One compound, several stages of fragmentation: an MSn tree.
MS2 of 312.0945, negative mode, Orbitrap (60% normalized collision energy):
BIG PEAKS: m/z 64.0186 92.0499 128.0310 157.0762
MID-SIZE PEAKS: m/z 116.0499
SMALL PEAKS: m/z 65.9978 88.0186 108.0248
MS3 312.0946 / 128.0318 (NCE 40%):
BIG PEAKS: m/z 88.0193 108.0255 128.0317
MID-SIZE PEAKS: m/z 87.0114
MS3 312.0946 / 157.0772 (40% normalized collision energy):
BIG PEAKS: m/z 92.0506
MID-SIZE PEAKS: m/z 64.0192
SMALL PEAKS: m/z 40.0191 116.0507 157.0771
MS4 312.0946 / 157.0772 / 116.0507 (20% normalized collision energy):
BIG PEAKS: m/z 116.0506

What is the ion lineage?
C17H12F2N3O-, minus C11H8N2O gives C6H4F2N-
C17H12F2N3O-, minus C7H3F2NO gives C10H9N2-, minus C2H3N gives C8H6N-
What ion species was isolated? [M-H]-. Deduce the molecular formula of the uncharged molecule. C17H13F2N3O. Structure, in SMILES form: Cc1c(C(=O)Nc2cc(F)cc(F)c2)cnn1-c1ccccc1.
